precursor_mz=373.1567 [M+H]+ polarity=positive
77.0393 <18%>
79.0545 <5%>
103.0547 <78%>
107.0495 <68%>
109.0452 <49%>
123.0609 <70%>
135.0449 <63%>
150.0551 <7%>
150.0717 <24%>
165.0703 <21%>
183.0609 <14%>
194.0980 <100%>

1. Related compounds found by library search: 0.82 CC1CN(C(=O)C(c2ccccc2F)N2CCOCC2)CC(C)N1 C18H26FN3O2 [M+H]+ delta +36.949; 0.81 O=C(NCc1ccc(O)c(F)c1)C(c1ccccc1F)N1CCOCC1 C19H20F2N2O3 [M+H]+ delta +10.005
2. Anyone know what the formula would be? C20H21FN2O4
3. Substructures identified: carboxylic acid, amide, tertiary amine, benzene ring, morpholine, aryl fluoride
4. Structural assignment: O=C(O)c1ccc(CNC(=O)C(c2ccccc2F)N2CCOCC2)cc1
5. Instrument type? Bruker timsTOF Pro 2
6. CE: 60 eV
7. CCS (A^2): 189.5
